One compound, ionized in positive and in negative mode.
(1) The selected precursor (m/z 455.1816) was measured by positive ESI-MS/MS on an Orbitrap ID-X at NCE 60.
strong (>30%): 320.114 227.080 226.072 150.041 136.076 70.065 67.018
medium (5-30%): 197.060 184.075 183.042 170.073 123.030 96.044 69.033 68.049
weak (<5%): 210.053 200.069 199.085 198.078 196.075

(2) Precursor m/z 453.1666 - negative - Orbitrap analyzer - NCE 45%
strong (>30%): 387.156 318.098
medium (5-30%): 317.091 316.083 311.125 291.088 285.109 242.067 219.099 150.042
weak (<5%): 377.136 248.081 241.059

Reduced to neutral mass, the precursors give 454.1743 from 455.1816 as [M+H]+, 454.1739 from 453.1666 as [M-H]-.
Which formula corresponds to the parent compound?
C25H22N6O3
Which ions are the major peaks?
from the [M-H]- precursor, 387.156 C21H19N6O2-, 318.098 C17H12N5O2-, 316.083 C17H10N5O2-, 285.109 C13H13N6O2-, 219.099 C9H11N6O-
Resolved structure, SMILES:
CC#CC(=O)N1CCC(n2c(=O)n(-c3ccc(Oc4ccccc4)cc3)c3c(N)ncnc32)C1
Title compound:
Tirabrutinib
